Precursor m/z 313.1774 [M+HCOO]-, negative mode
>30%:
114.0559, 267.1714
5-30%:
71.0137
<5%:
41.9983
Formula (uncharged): C14H24N2O3
Formula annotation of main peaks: 267.1714 C14H23N2O3-; 114.0559 C5H8NO2-; 71.0137 C3H3O2-
Which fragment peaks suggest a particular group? 41.9983 = cyanate
Structure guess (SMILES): CC(NC(=O)NC1CC(C(=O)O)C1)C1CCCCC1
Instrument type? Orbitrap ID-X, MSn scans merged into one pseudo-MS2
Which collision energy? NCE 15/20/40/60 merged
